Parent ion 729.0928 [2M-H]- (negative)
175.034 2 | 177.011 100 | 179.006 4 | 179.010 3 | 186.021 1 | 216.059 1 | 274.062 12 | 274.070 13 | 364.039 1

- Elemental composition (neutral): C17H16ClNO4S
- Ring/double-bond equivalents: 10
- Functional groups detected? carboxylic acid, amide, thioether, benzene ring, aryl chloride
- Canonical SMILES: O=C(COc1ccc(Cl)c2ccccc12)NC1(C(=O)O)CCSC1
- Instrument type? Bruker timsTOF Pro 2
- Collision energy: 60 eV
- CCS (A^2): 248.7
